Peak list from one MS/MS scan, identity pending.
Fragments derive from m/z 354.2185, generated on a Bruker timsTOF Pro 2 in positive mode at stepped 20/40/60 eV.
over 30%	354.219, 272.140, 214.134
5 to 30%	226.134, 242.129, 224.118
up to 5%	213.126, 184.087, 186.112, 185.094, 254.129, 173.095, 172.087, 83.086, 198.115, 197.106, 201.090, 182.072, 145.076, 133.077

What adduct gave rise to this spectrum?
[M+H]+
Precursor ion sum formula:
C21H28N3O2+
To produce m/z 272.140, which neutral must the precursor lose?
C6H10
Which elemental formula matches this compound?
C21H27N3O2
Which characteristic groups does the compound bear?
amide; benzene ring; imidazole
Which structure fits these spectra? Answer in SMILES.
O=C(COC1CCCCC1)Nc1cccc(-c2cn3c(n2)CCCC3)c1
